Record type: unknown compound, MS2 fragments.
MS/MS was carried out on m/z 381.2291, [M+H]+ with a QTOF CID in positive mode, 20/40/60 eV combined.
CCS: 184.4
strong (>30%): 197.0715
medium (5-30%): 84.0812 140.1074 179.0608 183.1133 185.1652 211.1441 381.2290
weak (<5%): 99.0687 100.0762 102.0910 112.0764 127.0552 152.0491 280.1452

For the [M+H]+ case the neutral comes to 381.2291 - 1.0073 = 380.2218 Da.
43 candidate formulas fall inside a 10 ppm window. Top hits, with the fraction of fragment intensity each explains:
C14H30ClFN8O +0.8 ppm, 81%
C13H30FN8O2P +1.3 ppm, 89%
C22H28N4O2 +1.6 ppm, 97%
C12H26F2N10O2 +2.6 ppm, 48%
C17H29ClN8 +3.8 ppm, 59%
Selected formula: C22H28N4O2 (error +1.6 ppm, RDBE 11).
The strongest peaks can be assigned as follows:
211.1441 C11H19N2O2+, loss of C11H10N2
197.0715 C12H9N2O+, loss of C10H20N2O
185.1652 C10H21N2O+, loss of C12H8N2O
183.1133 C9H15N2O2+, loss of C13H14N2
179.0608 C12H7N2+, loss of C10H22N2O2
140.1074 C8H14NO+, loss of C14H15N3O
84.0812 C5H10N+, loss of C17H19N3O2; tetrahydropyridinium (piperidine type)
Top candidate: 4-(2-methylmorpholin-4-yl)-N-(2-phenylpyridin-3-yl)piperidine-1-carboxamide, C22H28N4O2, SMILES CC1CN(C2CCN(C(=O)Nc3cccnc3-c3ccccc3)CC2)CCO1
